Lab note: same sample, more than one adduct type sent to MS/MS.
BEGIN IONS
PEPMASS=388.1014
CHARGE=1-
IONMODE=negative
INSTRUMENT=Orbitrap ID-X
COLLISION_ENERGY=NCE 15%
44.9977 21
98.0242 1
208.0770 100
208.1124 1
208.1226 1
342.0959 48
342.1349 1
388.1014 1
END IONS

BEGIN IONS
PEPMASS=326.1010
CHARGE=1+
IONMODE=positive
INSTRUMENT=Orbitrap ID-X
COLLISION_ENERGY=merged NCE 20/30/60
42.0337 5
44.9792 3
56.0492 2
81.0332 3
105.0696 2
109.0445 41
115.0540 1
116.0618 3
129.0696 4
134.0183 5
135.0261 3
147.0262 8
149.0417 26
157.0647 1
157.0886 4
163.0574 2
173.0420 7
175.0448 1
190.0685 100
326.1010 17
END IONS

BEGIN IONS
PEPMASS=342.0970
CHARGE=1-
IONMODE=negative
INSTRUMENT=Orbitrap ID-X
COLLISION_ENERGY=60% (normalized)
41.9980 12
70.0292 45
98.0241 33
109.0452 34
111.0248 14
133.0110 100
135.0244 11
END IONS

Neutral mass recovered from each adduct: 343.1032 from 388.1014 as [M+HCOO]-, 343.1043 from 326.1010 as [M+H-H2O]+, 343.1043 from 342.0970 as [M-H]-.
Formula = C19H18FNO2S
Fragments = from the [M-H]- precursor, 98.0241 C4H4NO2-, 70.0292 C3H4NO-, 41.9980 CNO-
Smiles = CC(O)(CNC(=O)Cc1ccc(F)cc1)c1cc2ccccc2s1
Name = N-[2-(1-benzothiophen-2-yl)-2-hydroxypropyl]-2-(4-fluorophenyl)acetamide
